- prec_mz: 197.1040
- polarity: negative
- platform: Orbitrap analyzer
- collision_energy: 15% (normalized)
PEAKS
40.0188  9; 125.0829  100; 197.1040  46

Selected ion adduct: [M-H]-. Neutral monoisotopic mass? 198.1117. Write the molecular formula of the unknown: C8H14N4O2. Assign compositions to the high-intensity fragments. 125.0829 C5H9N4-. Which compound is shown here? 2-(5-tert-butyl-1H-1,2,3,4-tetrazol-1-yl)propanoic acid. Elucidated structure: CC(C(=O)O)n1nnnc1C(C)(C)C.
